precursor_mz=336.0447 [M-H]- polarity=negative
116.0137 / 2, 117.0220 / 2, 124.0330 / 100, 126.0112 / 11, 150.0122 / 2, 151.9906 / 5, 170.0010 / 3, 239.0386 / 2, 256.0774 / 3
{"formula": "C16H13ClFNO4", "smiles": "COc1ccc(CC(=O)Nc2ccc(C(=O)O)c(Cl)c2)cc1F", "instrument": "Bruker timsTOF Pro 2", "collision_energy": "40 eV", "ccs": "179.0"}
